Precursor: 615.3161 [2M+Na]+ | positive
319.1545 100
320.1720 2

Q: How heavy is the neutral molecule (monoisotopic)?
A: 296.1637
Q: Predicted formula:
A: C17H20N4O
Q: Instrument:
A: Bruker timsTOF Pro 2
Q: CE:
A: 20 eV
Q: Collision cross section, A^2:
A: 245.2
